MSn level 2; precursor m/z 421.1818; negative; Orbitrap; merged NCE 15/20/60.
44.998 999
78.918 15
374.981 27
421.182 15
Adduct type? [M+HCOO]-. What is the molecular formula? C20H28N2O3S. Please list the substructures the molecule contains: amide, morpholine, thiophene. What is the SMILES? O=C(NC1CCCCC1)C1CCc2sc(C(=O)N3CCOCC3)cc2C1. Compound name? N-CYCLOHEXYL-2-(MORPHOLINE-4-CARBONYL)-4,5,6,7-TETRAHYDRO-1-BENZOTHIOPHENE-5-CARBOXAMIDE.
